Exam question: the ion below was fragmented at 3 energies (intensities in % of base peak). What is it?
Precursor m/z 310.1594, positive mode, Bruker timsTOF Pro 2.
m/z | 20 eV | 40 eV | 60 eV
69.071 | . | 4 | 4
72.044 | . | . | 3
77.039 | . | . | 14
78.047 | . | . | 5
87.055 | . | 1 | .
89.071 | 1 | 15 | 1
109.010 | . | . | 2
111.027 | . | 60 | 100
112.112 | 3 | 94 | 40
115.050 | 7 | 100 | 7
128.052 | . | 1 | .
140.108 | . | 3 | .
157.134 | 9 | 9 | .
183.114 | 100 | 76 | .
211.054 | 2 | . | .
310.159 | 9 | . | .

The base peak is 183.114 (C9H15N2O2+) when the collision energy is low and 111.027 (C6H7S+) when it is high.
ADDUCT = [M+H]+
FRAGMENTS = 183.114 C9H15N2O2+, 115.050 C4H7N2O2+, 112.112 C7H14N+, 111.027 C6H7S+, 89.071 C3H9N2O+, 77.039 C6H5+
FORMULA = C15H23N3O2S
SMILES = CN(CC(=O)NC(=O)NCCc1cccs1)C1CCCC1
